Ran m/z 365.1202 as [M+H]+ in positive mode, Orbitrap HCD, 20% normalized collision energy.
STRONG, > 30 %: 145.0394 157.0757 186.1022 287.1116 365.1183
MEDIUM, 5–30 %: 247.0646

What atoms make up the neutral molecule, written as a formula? C20H14F2N4O. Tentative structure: O=C(c1cc2c(F)ccc(F)c2[nH]1)N1Cc2cnn(-c3ccccc3)c2C1.
